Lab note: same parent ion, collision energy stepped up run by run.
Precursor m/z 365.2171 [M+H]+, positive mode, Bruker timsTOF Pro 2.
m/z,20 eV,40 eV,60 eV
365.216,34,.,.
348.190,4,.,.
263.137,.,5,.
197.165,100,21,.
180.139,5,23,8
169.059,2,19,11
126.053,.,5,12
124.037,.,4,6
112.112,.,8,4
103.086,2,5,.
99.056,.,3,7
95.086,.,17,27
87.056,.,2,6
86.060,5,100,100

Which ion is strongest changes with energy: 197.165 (C11H21N2O+) at the low end, 86.060 (C4H8NO+) at the high end.
Molecular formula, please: C16H27F3N4O2. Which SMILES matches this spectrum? CC(=O)N1CCN(C(=O)NC(CCN)C(F)(F)F)CC12CCCCC2. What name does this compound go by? 1-acetyl-N-(4-amino-1,1,1-trifluorobutan-2-yl)-1,4-diazaspiro[5.5]undecane-4-carboxamide.
